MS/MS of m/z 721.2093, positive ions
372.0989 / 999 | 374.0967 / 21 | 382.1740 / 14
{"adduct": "[2M+Na]+", "formula": "C16H19N3O4S", "precursor_ion": "C32H38N6NaO8S2+", "fragments": "372.0989 C16H19N3NaO4S+", "instrument": "Bruker timsTOF Pro 2", "collision_energy": "40 eV", "ccs": "258.1"}
